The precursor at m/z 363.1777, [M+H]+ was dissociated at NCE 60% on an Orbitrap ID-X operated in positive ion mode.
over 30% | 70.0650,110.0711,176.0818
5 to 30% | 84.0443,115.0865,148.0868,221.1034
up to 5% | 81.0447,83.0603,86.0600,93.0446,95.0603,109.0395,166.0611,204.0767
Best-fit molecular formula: C16H22N6O4
Give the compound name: protirelin
Which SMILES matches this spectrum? N(C(=O)C1CCC(=O)N1)C(Cc1cnc[nH]1)C(=O)N1CCCC1C(N)=O
